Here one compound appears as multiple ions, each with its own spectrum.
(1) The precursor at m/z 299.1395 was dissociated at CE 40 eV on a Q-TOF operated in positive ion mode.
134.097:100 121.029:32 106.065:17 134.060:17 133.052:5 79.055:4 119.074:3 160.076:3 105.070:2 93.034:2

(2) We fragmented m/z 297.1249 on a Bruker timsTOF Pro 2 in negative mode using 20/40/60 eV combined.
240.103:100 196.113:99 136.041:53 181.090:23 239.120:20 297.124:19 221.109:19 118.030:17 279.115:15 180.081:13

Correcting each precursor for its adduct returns 298.1322 from 299.1395 as [M+H]+, 298.1322 from 297.1249 as [M-H]-.
Identify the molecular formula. C17H18N2O3. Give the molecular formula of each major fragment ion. from the [M+H]+ precursor, 134.097 C9H12N+, 134.060 C8H8NO+, 133.052 C8H7NO+, 121.029 C7H5O2+, 106.065 C7H8N+. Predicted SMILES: CCc1cccc(NC(=O)COc2ccccc2C(N)=O)c1.
